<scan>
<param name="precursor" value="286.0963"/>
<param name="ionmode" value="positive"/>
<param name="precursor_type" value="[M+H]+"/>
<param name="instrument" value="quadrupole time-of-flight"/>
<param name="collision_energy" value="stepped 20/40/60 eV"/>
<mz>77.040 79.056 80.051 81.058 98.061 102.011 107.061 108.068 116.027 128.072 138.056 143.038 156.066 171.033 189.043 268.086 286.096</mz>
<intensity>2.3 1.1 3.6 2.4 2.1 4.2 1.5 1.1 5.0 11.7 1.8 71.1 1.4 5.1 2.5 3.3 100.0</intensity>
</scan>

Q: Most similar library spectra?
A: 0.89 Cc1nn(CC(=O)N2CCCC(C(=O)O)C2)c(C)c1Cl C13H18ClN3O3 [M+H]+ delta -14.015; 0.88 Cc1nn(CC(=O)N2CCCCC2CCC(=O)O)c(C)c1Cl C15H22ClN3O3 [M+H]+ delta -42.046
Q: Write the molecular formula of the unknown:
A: C12H16ClN3O3
Q: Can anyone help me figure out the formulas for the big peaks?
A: 171.033 C7H8ClN2O+, 143.038 C6H8ClN2+, 128.072 C6H10NO2+
Q: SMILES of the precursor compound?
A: Cc1nn(CC(=O)N2CCC(C(=O)O)C2)c(C)c1Cl
